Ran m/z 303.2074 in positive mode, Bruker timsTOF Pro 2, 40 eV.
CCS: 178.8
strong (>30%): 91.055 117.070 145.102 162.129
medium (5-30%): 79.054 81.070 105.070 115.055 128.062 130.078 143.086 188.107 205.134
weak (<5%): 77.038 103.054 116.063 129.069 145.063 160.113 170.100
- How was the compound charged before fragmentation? [M+H]+
- State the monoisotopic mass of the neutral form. 302.1994
- Formula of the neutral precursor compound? C18H26N2O2
- Note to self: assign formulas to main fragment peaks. 162.129 C11H16N+; 145.102 C11H13+; 143.086 C11H11+; 117.070 C9H9+; 91.055 C7H7+
- Are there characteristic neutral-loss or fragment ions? 91.055 = benzyl/tropylium
- IHD? 7
- Which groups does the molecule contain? alcohol; urea; benzene ring; pyrrolidine
- Structure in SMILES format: O=C(NC1CCC(O)CC1)N1CCC(Cc2ccccc2)C1
